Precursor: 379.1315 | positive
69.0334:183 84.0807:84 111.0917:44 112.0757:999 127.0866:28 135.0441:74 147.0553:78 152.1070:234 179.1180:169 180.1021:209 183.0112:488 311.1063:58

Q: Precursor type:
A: [M+H]+
Q: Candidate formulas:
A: C21H27ClS2 (-0.1 ppm), C18H22N2O5S (-1.9 ppm), C11H28ClN4O4PS (-4.0 ppm), C13H25F3N2O3S2 (-4.4 ppm); 66 CHNOPSFCl formulas within 5 ppm
Q: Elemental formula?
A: C18H22N2O5S
Q: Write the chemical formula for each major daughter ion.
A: 183.0112 C8H7O3S+; 180.1021 C10H14NO2+; 179.1180 C10H15N2O+; 152.1070 C9H14NO+; 147.0553 C8H7N2O+; 112.0757 C6H10NO+; 84.0807 C5H10N+; 69.0334 C4H5O+
Q: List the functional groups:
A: amide, sulfonamide, benzene ring, piperidine
Q: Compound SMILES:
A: C1Cc2cc(S(=O)(=O)NC(=O)C3CCN(C(=O)C4CC4)CC3)ccc2O1
Q: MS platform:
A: Orbitrap ID-X
Q: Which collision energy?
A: NCE 30%
